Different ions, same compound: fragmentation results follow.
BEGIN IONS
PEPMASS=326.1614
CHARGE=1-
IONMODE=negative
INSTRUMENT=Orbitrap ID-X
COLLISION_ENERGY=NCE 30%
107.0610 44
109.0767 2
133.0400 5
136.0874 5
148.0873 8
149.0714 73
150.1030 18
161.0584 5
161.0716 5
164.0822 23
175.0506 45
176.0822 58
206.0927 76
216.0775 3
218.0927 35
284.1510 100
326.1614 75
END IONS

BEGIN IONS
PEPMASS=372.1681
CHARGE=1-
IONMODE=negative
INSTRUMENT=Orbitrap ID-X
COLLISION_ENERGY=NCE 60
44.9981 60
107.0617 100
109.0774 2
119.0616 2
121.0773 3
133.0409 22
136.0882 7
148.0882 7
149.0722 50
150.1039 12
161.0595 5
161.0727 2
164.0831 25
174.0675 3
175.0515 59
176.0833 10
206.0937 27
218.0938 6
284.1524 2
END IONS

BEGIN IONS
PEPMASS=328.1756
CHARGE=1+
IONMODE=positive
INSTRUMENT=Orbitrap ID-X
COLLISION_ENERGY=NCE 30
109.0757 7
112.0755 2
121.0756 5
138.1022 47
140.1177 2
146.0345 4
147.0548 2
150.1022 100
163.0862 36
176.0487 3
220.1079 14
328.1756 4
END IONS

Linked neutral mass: 327.1687 from 326.1614 as [M-H]-, 327.1699 from 372.1681 as [M+HCOO]-, 327.1683 from 328.1756 as [M+H]+
1. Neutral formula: C17H21N5O2
2. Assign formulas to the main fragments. from the [M+H]+ precursor, 220.1079 C11H14N3O2+; 163.0862 C9H11N2O+; 150.1022 C8H12N3+; 138.1022 C7H12N3+; 109.0757 C6H9N2+
3. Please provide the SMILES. CC(=O)Nc1cccc(NC(=O)CN2Cc3cn[nH]c3C(C)C2)c1
